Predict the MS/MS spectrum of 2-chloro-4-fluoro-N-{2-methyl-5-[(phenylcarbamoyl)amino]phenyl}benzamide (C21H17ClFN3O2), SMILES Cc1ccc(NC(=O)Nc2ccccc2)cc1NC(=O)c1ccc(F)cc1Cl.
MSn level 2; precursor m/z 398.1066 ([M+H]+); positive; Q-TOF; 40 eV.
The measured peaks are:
# +++, >30%
94.0655 [C6H8N+],156.9856 [C7H3ClFO+]
# ++, 5-30%
77.0389 [C6H5+],124.0758,147.0553 [C8H7N2O+],305.0488 [C15H11ClFN2O2+]
Ion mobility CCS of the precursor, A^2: 194.9
